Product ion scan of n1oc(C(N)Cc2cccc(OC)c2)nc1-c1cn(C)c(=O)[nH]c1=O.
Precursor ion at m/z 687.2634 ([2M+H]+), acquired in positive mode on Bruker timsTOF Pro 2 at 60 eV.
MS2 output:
[118.066,4] C8H8N+ / [121.065,5] C8H9O+ / [123.081,3] C8H11O+ /
[150.092,100] C9H12NO+ / [167.057,26] C6H7N4O2+ / [195.052,14] C7H7N4O3+
